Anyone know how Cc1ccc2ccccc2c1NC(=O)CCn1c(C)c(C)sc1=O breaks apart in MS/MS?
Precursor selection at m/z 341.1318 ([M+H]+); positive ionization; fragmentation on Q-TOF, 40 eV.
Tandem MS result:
m/e  RA
87.027  3
114.038  35
130.033  100
132.029  5
141.071  18
142.033  38
143.074  3
144.029  2
158.098  27
184.043  19
194.097  15
212.108  12
CCS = 178.5
